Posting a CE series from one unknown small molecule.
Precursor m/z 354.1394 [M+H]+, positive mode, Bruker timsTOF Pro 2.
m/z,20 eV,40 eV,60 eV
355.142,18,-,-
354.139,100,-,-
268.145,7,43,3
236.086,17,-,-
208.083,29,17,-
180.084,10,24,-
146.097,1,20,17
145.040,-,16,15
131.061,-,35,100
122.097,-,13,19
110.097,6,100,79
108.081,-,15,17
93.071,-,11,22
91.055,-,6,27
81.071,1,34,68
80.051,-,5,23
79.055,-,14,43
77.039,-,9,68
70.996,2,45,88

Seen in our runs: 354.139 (C18H20N5OS+) tops the low-energy scan, 131.061 (C8H7N2+) tops the high-energy scan.
Which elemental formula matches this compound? C18H19N5OS
What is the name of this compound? 5-[(3aS,6aS)-2-[(1,2,3-thiadiazol-4-yl)methyl]-octahydrocyclopenta[c]pyrrol-3a-yl]-3-phenyl-1,2,4-oxadiazole
Proposed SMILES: c1ccc(-c2noc(C34CCCC3CN(Cc3csnn3)C4)n2)cc1
